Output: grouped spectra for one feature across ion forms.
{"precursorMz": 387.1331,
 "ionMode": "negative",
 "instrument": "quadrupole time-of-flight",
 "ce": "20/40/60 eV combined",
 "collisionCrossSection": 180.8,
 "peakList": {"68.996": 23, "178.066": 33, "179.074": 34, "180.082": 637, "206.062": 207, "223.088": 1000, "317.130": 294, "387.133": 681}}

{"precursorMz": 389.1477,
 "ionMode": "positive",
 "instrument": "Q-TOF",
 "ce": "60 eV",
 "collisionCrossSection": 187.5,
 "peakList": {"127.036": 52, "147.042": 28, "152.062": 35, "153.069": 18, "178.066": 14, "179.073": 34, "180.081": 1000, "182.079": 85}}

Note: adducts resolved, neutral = 388.1404 from 387.1331 as [M-H]-, 388.1404 from 389.1477 as [M+H]+.
Question: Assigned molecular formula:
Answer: C21H19F3N2O2
Question: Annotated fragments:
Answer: from the [M+H]+ precursor, 182.079 C7H11F3NO+; 179.073 C13H9N+; 127.036 C7H5F2+
Question: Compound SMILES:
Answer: O=C(Cc1cccc2c1[nH]c1ccccc12)N1CC2CC1CC2(O)C(F)(F)F
